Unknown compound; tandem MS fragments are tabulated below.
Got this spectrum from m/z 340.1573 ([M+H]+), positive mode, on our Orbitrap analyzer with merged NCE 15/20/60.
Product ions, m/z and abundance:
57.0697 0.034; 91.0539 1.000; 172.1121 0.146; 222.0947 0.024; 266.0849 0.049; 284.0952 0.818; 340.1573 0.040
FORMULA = C17H25NO4S
SMILES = CC(C)COC(=O)N1CCC(S(=O)(=O)Cc2ccccc2)CC1
